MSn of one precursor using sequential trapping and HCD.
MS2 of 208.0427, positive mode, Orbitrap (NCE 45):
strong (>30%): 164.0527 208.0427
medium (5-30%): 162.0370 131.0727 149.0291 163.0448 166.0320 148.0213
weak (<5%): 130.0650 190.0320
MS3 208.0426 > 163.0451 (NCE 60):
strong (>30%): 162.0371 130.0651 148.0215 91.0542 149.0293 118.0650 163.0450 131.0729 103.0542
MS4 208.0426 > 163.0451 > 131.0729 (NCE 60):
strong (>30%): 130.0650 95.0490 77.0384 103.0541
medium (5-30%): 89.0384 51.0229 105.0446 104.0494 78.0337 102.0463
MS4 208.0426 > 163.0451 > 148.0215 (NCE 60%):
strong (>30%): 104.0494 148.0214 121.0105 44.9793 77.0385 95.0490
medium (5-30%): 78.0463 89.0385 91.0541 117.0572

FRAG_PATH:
C10H10NO2S+ -(CHO2)-> C9H9NS+ -(S)-> C9H9N+
C10H10NO2S+ -(CHO2)-> C9H9NS+ -(CH3)-> C8H6NS+
Adduct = [M+H]+
Formula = C10H9NO2S
Smiles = Cc1ccnc2sc(C(=O)O)c(C)c12
